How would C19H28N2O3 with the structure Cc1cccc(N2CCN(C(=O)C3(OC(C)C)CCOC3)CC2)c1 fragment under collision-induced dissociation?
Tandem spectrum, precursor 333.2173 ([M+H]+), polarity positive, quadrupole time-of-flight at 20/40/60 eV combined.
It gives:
333.218  41
291.171  100
203.118  32
177.139  65
134.097  44
133.089  12
119.074  14
87.044  48
Ion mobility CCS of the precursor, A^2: 183.9
